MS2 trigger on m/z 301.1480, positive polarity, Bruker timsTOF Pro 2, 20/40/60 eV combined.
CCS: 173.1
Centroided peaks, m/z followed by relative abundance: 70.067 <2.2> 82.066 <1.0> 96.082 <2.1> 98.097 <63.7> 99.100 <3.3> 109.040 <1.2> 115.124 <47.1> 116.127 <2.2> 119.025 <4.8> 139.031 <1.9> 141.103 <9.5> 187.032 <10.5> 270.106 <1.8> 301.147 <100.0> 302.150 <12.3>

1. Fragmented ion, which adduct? [M+H]+
2. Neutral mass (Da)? 300.1398
3. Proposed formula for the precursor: C13H19F2N4O2+
4. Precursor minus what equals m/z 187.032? C6H14N2
5. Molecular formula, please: C13H18F2N4O2
6. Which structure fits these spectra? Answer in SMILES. N(C(=O)Nc1ccc(OC(F)F)nc1)C1CCN(C)CC1
